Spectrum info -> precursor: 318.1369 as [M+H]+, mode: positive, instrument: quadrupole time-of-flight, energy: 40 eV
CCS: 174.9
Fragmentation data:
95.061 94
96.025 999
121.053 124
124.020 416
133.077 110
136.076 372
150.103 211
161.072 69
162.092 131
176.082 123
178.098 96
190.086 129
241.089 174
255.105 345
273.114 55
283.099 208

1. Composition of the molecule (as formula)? C15H16FN5O2
2. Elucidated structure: Cn1nccc1C1NC(=O)CCC1NC(=O)c1ccc(F)cn1
